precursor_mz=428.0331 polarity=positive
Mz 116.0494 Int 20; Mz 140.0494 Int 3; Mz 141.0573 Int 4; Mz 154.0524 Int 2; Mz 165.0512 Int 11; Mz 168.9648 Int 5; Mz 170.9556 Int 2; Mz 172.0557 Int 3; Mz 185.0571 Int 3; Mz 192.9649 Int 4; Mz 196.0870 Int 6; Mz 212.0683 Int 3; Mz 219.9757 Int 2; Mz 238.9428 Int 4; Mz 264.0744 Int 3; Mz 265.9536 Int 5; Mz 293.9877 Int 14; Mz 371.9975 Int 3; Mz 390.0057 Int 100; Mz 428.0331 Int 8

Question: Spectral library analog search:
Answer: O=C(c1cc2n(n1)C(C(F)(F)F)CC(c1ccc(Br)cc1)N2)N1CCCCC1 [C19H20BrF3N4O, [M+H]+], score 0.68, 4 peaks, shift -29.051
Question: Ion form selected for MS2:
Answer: [M+H]+
Question: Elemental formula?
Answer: C16H13BrF3N5O
Question: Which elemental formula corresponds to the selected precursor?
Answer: C16H14BrF3N5O+
Question: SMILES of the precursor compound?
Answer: N#CCNC(=O)c1nn2c(c1Br)NC(c1ccccc1)CC2C(F)(F)F
Question: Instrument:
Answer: Orbitrap ID-X
Question: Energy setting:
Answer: merged NCE 20/30/60
